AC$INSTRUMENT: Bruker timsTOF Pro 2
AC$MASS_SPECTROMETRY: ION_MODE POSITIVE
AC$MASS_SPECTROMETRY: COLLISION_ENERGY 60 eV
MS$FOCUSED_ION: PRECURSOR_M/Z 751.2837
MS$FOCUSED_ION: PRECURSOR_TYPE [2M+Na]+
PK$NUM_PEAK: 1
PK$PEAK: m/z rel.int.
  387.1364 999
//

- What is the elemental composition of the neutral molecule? C18H22ClFN4O
